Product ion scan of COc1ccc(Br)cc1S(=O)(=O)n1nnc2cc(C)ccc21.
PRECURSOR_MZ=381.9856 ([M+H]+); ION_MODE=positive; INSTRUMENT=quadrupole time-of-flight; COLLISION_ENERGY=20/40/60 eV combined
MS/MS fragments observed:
m=75.023 h=13 <C6H3+> / m=76.031 h=18 <C6H4+> / m=77.038 h=31 <C6H5+> / m=78.047 h=85 <C6H6+> / m=94.042 h=19 / m=96.004 h=16 / m=106.042 h=20 / m=154.950 h=100 <C6H4Br+> / m=156.965 h=21 <C6H6Br+> / m=174.922 h=26 <C5H4BrS+> / m=184.957 h=24 / m=202.917 h=31 <C6H4BrOS+> / m=232.927 h=38 <C7H6BrO2S+> / m=248.922 h=77 <C7H6BrO3S+>
CCS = 173.2
